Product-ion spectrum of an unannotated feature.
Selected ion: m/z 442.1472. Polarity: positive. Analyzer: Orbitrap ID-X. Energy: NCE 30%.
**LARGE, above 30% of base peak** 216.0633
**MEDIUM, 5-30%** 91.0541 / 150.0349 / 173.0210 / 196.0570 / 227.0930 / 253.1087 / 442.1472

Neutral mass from [M+H]+: 442.1472 - 1.0073 = 441.1399 Da.
Mass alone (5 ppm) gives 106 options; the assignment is C22H18F3N5O2, error -3.0 ppm, RDBE 15.
Interpretation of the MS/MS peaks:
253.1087 C14H13N4O+, loss of C8H6F3NO
227.0930 C12H11N4O+, loss of C10H8F3NO
216.0633 C10H9F3NO+, loss of C12H10N4O
196.0570 C10H8F2NO+, loss of C12H11FN4O
173.0210 C8H4F3O+, loss of C14H15N5O
150.0349 C8H5FNO+, loss of C14H14F2N4O
91.0541 C7H7+, loss of C15H12F3N5O2; benzyl/tropylium
Our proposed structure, O=C(NCCn1ncc2c(=O)n(Cc3ccccc3)cnc21)c1ccccc1C(F)(F)F, matches the formula C22H18F3N5O2.
